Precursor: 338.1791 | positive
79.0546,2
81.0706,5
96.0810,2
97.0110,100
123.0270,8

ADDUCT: [M+H]+
CANDIDATE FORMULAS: C18H27NO3S (+2.0 ppm), C15H26ClF2N3O (-4.2 ppm), C14H23N7OS (+9.9 ppm); 31 CHNOPSFCl formulas within 10 ppm
FORMULA: C18H27NO3S
GROUPS: amide; alcohol; methoxy; pyrrolidine; thiophene
NAME: [3-(methoxymethyl)-1-[1-(thiophen-2-yl)cyclohexanecarbonyl]pyrrolidin-3-yl]methanol
SMILES: COCC1(CO)CCN(C(=O)C2(c3cccs3)CCCCC2)C1
INSTRUMENT: Bruker timsTOF Pro 2
COLLISION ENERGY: 60 eV
CCS: 176.7
